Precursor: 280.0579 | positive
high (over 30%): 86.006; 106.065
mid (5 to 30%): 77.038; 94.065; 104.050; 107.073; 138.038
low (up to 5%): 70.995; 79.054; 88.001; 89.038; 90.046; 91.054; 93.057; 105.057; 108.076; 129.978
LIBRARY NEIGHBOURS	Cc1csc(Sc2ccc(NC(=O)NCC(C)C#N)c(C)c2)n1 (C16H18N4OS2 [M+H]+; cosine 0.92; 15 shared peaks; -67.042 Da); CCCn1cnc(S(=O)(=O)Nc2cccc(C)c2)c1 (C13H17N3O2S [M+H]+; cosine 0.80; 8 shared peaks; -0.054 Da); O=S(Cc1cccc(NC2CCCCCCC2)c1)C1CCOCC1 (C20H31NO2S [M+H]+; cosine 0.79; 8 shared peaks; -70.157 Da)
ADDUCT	[M+H]+
NEUTRAL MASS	279.0500
CANDIDATE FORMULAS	C12H5N7O2 (+0.5 ppm), C12H13N3OS2 (+2.2 ppm), C8H14Cl2F3N3 (-3.8 ppm), C7H15ClFNO7 (-5.3 ppm); 47 CHNOPSFCl formulas within 10 ppm
FORMULA	C12H13N3OS2
DIAGNOSTIC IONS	77.038 = phenyl
RDBE	8
SMILES	Cc1csc(Sc2ccc(NC(N)=O)c(C)c2)n1
NAME	{2-methyl-4-[(4-methyl-1,3-thiazol-2-yl)sulfanyl]phenyl}urea
INSTRUMENT	Bruker timsTOF Pro 2
COLLISION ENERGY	60 eV
CCS	162.9
